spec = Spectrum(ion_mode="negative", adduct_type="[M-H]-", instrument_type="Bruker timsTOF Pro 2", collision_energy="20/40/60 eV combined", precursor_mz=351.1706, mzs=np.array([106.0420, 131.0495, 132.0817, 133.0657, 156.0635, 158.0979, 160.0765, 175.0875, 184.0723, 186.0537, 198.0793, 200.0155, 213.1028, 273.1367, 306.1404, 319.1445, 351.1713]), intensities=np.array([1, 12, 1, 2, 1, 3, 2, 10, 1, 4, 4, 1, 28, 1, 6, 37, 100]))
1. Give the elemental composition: C21H24N2O3
2. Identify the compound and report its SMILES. COCC1(NC(=O)c2ccc(C3CC3)nc2C)COc2ccccc2C1
